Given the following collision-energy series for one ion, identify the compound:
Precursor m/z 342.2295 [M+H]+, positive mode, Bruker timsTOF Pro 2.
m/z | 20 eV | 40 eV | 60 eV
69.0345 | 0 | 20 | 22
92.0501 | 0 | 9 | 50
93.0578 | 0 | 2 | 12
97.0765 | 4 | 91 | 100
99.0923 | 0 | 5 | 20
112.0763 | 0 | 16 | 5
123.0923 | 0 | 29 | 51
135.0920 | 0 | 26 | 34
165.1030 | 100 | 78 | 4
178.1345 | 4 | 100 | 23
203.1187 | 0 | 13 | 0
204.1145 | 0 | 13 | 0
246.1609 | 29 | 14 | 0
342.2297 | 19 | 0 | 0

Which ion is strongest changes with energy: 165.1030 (C9H13N2O+) at the low end, 97.0765 (C5H9N2+) at the high end.
Determine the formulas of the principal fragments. 246.1609 C14H20N3O+, 204.1145 C11H14N3O+, 203.1187 C12H15N2O+, 178.1345 C10H16N3+, 165.1030 C9H13N2O+, 135.0920 C8H11N2+, 123.0923 C7H11N2+, 112.0763 C6H10NO+. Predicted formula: C19H27N5O. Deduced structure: Cc1cc(C)n(C(C)CC(=O)N2CCN(Cc3ccccn3)CC2)n1.
